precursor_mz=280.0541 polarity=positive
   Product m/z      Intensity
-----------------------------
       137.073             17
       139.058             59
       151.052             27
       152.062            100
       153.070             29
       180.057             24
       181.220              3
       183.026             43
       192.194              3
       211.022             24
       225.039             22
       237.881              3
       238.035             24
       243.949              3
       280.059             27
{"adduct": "[M+H]+", "neutral_mass": "279.0466", "candidate_formulas": "C15H9N3OS (+0.7 ppm), C9H12Cl2FN5 (+5.2 ppm), C7H5F4N7O (-8.4 ppm); 44 CHNOPSFCl formulas within 10 ppm", "formula": "C15H9N3OS", "name": "5-[(naphthalen-1-yl)methylidene]-5H,6H-[1,2,4]triazolo[3,2-b][1,3]thiazol-6-one", "smiles": "c12ccccc1c(C=c1sc3ncnn3c1=O)ccc2", "instrument": "Bruker timsTOF Pro 2", "collision_energy": "20/40/60 eV combined", "ccs": "164.6"}
